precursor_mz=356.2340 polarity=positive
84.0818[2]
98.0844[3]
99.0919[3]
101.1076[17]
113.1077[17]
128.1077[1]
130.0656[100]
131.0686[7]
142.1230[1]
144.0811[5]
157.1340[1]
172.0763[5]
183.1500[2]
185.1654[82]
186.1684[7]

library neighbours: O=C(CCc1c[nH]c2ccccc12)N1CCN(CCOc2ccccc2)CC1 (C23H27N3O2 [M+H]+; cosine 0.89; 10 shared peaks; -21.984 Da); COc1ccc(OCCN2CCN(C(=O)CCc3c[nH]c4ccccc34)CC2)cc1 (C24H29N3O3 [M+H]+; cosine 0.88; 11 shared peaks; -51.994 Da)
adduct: [M+H]+
candidate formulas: C15H35Cl2N5 (-0.6 ppm), C21H29N3O2 (+2.1 ppm), C13H33N5O4S (+3.9 ppm), C16H27F2N7 (-8.1 ppm), C19H28F3N3 (+9.0 ppm); 31 CHNOPSFCl formulas within 10 ppm
formula: C21H29N3O2
smiles: CC1CN(C2CCOCC2)CCN1C(=O)CCc1ccc2[nH]ccc2c1
instrument: Bruker timsTOF Pro 2
collision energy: 40 eV
ccs: 180.4
